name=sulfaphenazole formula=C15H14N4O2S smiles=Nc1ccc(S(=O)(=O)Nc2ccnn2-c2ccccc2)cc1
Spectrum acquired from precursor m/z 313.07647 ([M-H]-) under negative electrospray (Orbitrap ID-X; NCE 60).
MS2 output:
63.96192:100 92.05011:40 108.04509:5 117.04550:3 156.01206:72 156.05633:2 157.06412:7 171.02312:3
